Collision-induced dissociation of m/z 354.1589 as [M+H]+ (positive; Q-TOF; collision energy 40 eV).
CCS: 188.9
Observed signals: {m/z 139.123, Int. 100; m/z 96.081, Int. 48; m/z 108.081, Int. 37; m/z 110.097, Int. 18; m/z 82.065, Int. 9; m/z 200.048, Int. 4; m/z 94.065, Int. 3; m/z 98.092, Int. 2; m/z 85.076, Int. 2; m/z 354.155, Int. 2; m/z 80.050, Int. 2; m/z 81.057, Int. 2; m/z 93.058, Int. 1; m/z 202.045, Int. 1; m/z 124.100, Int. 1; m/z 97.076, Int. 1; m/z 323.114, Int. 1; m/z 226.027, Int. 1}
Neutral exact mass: 353.1506
MS2 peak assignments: 139.123 C8H15N2+, 108.081 C7H10N+, 96.081 C6H10N+
What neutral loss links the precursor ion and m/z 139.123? C9H10ClNO3
Predicted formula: C17H24ClN3O3
Rings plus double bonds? 7
Present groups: amide, methoxy, tertiary amine, benzene ring, pyrrolidine, aryl chloride
Best-matching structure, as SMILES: COc1cc(OC)c(NC(=O)CN2CC3CCN(C)C3C2)cc1Cl
